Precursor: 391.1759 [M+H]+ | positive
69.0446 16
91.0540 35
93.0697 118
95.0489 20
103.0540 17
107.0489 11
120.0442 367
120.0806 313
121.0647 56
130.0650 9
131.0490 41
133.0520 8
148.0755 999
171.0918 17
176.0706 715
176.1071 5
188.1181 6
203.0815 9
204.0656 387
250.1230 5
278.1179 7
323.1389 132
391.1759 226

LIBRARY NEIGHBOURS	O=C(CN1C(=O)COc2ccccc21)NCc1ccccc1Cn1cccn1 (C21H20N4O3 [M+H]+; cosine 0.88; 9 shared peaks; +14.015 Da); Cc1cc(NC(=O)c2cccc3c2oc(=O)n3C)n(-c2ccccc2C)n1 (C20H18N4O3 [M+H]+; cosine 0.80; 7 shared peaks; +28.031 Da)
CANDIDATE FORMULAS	C18H27FO8 (-1.0 ppm), C22H22N4O3 (-1.5 ppm), C22H25ClF2N2 (+3.1 ppm), C10H25F2N8O4P (-4.7 ppm); 55 CHNOPSFCl formulas within 5 ppm
FORMULA	C22H22N4O3
DIAGNOSTIC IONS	91.0540 = benzyl/tropylium
GROUPS	amide; lactam; benzene ring; imidazole
SMILES	CC1Oc2ccccc2N(CC(=O)NCc2ccccc2Cn2ccnc2)C1=O
INSTRUMENT	Orbitrap ID-X
COLLISION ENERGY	merged NCE 20/30/60
